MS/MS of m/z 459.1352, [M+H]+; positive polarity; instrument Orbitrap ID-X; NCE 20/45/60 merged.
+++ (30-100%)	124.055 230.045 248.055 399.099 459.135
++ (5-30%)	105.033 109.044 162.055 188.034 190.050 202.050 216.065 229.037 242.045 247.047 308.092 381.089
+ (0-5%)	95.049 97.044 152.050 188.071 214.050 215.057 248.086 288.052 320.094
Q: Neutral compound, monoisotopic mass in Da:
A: 458.1278
Q: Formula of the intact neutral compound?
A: C26H19FN2O5
Q: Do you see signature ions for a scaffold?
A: 109.044 = fluorobenzyl, 105.033 = benzoyl
Q: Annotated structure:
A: O=C(Cn1cc(C(=O)c2ccccc2)c(=O)c2cc3c(cc21)OCCO3)Nc1ccc(F)cc1
